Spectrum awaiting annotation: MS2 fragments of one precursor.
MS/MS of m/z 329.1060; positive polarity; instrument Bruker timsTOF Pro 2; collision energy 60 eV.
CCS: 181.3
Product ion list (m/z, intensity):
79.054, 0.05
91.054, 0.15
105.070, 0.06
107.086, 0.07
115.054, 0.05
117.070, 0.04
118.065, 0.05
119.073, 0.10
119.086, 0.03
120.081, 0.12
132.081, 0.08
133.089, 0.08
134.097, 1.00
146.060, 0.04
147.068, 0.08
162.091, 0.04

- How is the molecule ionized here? [M+H]+
- Monoisotopic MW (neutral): 328.0979
- What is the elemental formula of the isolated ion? C18H18ClN2O2+
- Neutral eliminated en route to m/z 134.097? C9H6ClNO2
- Deduce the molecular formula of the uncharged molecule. C18H17ClN2O2
- Write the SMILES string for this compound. Cc1cc(C)c(NC(=O)COc2ccc(C#N)cc2Cl)c(C)c1
